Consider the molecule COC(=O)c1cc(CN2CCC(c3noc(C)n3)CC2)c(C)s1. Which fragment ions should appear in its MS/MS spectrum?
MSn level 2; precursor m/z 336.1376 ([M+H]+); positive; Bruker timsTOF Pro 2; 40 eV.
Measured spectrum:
(109.0112 3) [C6H5S+]
(137.0060 6) [C7H5OS+]
(141.0373 10) [C7H9OS+]
(169.0324 100) [C8H9O2S+]
